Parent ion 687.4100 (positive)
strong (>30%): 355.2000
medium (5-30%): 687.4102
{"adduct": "[2M+Na]+", "formula": "C19H28N2O3", "instrument": "Bruker timsTOF Pro 2", "collision_energy": "20 eV", "ccs": "273.0"}
